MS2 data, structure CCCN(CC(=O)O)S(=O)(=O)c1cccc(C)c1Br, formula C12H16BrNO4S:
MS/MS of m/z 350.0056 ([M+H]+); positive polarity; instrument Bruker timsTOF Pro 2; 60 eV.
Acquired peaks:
168.965 69 C7H6Br+
142.950 3
90.047 100 C7H6+
89.039 63 C7H5+
72.082 3 C4H10N+
CCS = 159.1
